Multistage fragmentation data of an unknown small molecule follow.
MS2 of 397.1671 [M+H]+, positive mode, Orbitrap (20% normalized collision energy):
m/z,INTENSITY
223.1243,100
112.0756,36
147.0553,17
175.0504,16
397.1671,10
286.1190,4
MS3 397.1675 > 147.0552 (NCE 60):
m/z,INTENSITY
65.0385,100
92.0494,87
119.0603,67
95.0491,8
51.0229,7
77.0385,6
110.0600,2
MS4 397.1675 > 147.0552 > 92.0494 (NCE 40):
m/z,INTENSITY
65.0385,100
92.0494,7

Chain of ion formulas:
C21H22FN4O3+ -(C13H15FN2O2)-> C8H7N2O+ -(C2HNO)-> C6H6N+
{"formula": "C21H21FN4O3", "smiles": "c1(NC(=O)C2CCN(C(=O)Cn3c(=O)[nH]c4ccccc43)CC2)cccc(F)c1"}
